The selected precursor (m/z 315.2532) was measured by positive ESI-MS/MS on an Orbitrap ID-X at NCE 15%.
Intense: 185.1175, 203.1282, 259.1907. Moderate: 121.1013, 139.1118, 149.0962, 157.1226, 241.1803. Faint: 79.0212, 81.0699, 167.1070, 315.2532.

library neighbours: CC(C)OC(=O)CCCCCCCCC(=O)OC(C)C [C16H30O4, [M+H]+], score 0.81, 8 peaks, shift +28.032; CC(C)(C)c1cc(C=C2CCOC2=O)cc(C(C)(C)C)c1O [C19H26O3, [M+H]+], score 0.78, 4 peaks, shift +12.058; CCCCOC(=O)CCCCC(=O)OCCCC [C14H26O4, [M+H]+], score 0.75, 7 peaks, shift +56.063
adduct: [M+H]+
neutral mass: 314.2457
formula: C18H34O4
fragments: 259.1907 C14H27O4+; 203.1282 C10H19O4+; 185.1175 C10H17O3+; 139.1118 C9H15O+; 121.1013 C9H13+
name: Dibutyl sebacate
smiles: O(CCCC)C(=O)CCCCCCCCC(=O)OCCCC
